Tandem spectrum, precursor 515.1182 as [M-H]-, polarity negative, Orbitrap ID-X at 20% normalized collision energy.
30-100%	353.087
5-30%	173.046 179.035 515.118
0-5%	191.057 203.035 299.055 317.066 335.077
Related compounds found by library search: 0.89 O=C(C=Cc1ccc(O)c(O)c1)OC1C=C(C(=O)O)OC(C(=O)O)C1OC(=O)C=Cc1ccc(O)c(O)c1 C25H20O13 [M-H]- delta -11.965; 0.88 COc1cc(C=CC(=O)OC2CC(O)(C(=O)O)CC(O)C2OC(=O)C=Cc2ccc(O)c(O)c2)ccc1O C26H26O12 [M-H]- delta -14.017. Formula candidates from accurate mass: C14H25F5N6O5S2 (+1.3 ppm), C25H24O12 (-2.5 ppm), C17H16F4N10O5 (+2.6 ppm), C20H28Cl2F6O4 (-2.7 ppm); 286 CHNOPSFCl formulas within 5 ppm. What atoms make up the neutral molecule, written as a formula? C25H24O12. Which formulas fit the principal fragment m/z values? 353.087 C16H17O9-, 203.035 C11H7O4-, 179.035 C9H7O4-, 173.046 C7H9O5-. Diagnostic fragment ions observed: 179.035 = caffeate. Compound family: Alcohols and polyols. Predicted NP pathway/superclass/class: Shikimates and Phenylpropanoids / Phenylpropanoids (C6-C3). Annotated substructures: carboxylic acid; ester; phenol; alcohol; benzene ring. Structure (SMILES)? O=C(C=Cc1ccc(O)c(O)c1)OC1CC(O)(C(=O)O)CC(O)C1OC(=O)C=Cc1ccc(O)c(O)c1. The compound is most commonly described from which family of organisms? Asteraceae.
